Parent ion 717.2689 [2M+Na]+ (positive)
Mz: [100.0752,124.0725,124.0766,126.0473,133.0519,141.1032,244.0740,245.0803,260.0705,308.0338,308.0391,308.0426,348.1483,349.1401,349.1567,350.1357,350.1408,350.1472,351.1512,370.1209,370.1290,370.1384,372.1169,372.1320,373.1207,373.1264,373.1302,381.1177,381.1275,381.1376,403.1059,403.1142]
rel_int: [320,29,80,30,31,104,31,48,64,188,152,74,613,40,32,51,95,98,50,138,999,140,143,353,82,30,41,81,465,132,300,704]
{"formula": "C18H22ClN3O2", "groups": "urea, benzene ring, aryl chloride", "smiles": "Cc1noc(C(C)C)c1NC(=O)NC1CC(c2ccc(Cl)cc2)C1", "name": "1-[3-methyl-5-(propan-2-yl)-1,2-oxazol-4-yl]-3-[(1r,3r)-3-(4-chlorophenyl)cyclobutyl]urea", "instrument": "Bruker timsTOF Pro 2", "collision_energy": "20/40/60 eV combined", "ccs": "283.0"}
